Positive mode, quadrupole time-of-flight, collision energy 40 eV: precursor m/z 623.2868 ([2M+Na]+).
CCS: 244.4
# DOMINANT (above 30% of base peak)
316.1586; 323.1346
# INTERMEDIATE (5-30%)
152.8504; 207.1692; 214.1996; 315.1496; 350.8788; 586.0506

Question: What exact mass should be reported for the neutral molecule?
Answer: 300.1474
Question: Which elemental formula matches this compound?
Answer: C17H20N2O3
